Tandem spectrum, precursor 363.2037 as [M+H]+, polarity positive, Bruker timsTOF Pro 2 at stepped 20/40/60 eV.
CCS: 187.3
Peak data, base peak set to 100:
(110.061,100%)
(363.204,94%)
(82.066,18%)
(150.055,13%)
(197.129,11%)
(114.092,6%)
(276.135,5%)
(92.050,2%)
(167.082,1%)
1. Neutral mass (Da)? 362.1954
2. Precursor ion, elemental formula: C18H27N4O4+
3. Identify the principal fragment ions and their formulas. 197.129 C10H17N2O2+, 150.055 C8H8NO2+, 114.092 C6H12NO+, 110.061 C6H8NO+, 82.066 C5H8N+
4. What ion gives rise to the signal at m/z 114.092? C6H12NO+
5. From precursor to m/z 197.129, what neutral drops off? C8H10N2O2
6. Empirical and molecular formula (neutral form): C18H26N4O4
7. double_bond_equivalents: 8
8. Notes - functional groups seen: amide; lactam; methoxy; tertiary amine; pyridine; morpholine
9. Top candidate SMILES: COc1nc(C)ccc1C(=O)NC1CC(=O)N(CCN2CCOCC2)C1
